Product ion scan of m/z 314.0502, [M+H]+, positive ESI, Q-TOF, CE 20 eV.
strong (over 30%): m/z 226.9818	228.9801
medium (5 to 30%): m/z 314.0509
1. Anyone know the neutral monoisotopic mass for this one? 313.0426
2. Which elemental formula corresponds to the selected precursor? C12H17BrN3O2+
3. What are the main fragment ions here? 226.9818 C8H8BrN2O+
4. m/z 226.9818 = C8H8BrN2O+
5. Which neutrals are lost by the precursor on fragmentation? C4H9NO (morpholine) to 226.9818
6. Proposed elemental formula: C12H16BrN3O2
7. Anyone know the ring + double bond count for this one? 6
8. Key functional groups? amide; pyridine; morpholine; aryl bromide
9. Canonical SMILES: CN(C)c1ncc(Br)cc1C(=O)N1CCOCC1
10. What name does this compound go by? 5-bromo-N,N-dimethyl-3-(morpholine-4-carbonyl)pyridin-2-amine
